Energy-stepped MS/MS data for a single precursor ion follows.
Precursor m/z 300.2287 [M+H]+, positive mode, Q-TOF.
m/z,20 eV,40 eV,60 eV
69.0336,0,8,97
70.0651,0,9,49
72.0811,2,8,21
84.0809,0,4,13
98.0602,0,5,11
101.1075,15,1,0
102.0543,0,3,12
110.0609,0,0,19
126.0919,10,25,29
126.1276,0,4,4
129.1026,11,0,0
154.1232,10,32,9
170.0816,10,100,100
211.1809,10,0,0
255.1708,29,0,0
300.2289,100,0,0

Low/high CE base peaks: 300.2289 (C15H30N3O3+) / 170.0816 (C8H12NO3+).
- Product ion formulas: 255.1708 C13H23N2O3+; 170.0816 C8H12NO3+; 154.1232 C9H16NO+; 129.1026 C6H13N2O+; 126.0919 C7H12NO+; 110.0609 C6H8NO+; 102.0543 C4H8NO2+; 101.1075 C5H13N2+
- Based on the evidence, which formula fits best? C15H29N3O3
- In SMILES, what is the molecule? C(C(=O)O)N(CCN(C)C)C(=O)C1CCN(CC(C)C)C1
